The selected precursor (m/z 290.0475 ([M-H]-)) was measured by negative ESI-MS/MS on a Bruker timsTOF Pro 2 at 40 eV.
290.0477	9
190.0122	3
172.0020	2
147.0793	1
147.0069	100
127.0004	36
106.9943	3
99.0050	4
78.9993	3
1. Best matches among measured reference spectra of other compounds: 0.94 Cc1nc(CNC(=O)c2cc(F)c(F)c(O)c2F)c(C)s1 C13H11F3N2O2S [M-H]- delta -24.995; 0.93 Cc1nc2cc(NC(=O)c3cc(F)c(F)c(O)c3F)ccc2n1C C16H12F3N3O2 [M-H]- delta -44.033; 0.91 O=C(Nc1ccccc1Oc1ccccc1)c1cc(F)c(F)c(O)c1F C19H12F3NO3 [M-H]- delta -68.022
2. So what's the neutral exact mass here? 291.0541
3. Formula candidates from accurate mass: C6H12ClF2N5O4 (+0.6 ppm), C8H18ClNO6S (+1.5 ppm), C14H10FNO5 (+1.6 ppm), C12H12F3NO2S (+2.4 ppm), C6H15ClFN5O3S (-7.0 ppm); 46 CHNOPSFCl formulas within 10 ppm
4. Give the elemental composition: C12H12F3NO2S
5. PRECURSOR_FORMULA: C12H11F3NO2S-
6. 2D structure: O=C(NC1CCCSC1)c1cc(F)c(F)c(O)c1F
